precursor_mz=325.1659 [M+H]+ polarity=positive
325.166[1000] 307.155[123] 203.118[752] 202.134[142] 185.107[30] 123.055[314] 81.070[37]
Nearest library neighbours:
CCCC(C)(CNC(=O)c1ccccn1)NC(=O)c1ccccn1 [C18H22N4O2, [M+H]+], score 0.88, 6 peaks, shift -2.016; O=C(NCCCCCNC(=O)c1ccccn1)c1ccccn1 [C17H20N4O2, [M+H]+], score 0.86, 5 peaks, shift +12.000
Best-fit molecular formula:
C18H20N4O2
Which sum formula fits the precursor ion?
C18H21N4O2+
Q: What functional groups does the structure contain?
amide; pyridine
Structure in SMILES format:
O=C(NC1CCCCC1NC(=O)c1ccccn1)c1ccccn1
Instrument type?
Orbitrap ID-X
Collision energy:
NCE 20%
